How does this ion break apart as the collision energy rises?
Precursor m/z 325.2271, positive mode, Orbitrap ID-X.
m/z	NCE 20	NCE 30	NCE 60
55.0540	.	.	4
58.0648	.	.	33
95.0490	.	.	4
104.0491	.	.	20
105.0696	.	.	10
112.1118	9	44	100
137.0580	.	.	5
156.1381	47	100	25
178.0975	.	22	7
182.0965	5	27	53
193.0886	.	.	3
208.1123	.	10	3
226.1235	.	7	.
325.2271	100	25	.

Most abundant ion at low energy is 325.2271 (C21H29N2O+); at high energy it is 112.1118 (C7H14N+).
Determine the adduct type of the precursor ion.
[M+H]+
Write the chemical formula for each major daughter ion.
182.0965 C13H12N+, 156.1381 C9H18NO+, 112.1118 C7H14N+, 105.0696 C8H9+, 104.0491 C7H6N+, 58.0648 C3H8N+
Neutral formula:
C21H28N2O
Give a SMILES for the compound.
OC(CN1CCCCCC1)CN(c1ccccc1)c1ccccc1
